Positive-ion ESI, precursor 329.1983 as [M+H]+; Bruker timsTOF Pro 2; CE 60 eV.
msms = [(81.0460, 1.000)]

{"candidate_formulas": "C18H24N4O2 (+3.3 ppm), C13H30FN2O4P (-5.2 ppm), C14H30ClFN2O3 (-5.7 ppm), C13H22F2N8 (-7.7 ppm); 27 CHNOPSFCl formulas within 10 ppm", "formula": "C18H24N4O2", "precursor_ion": "C18H25N4O2+", "fragments": "81.0460 C4H5N2+", "smiles": "COCCc1ccc2oc(NCc3cnn(C(C)(C)C)c3)nc2c1"}
